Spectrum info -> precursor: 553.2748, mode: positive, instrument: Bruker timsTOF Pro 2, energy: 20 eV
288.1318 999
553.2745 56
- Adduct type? [2M+Na]+
- Molecular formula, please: C13H19N3O3
- Fragmentation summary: 288.1318 C13H19N3NaO3+
- Rings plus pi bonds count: 6
